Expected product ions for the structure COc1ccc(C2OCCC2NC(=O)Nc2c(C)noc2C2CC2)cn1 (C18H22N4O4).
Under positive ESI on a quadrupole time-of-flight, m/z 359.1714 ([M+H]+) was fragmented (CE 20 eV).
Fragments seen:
#m/z,I(rel),Annotation
359.1722,100,C18H23N4O4+
195.1132,82,C10H15N2O2+
221.0925,31,C11H13N2O3+
139.0871,12,C7H11N2O+
178.0867,7,C10H12NO2+
250.1192,6,C12H16N3O3+
177.1029,6,C10H13N2O+
165.1030,4,C9H13N2O+
341.1614,4,C18H21N4O3+
112.0761,3,C6H10NO+
318.1459,3,
